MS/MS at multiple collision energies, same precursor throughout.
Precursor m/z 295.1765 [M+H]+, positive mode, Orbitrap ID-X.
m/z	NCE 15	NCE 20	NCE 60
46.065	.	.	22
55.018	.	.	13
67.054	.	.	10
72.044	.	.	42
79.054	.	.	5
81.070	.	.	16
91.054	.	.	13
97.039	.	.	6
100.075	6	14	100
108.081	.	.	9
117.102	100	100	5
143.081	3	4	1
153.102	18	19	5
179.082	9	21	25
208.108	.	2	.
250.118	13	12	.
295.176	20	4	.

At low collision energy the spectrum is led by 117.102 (C5H13N2O+); at high energy, 100.075 (C5H10NO+) takes over.
FORMULA: C14H22N4O3
SMILES: CN(C)C(=O)CCNC(=O)Nc1noc2c1CCCCC2
